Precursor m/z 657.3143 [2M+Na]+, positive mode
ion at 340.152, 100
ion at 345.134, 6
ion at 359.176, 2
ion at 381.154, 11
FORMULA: C18H23NO4
FRAGMENTS: 340.152 C18H23NNaO4+
INSTRUMENT: Bruker timsTOF Pro 2
COLLISION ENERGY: 20 eV
CCS: 254.5
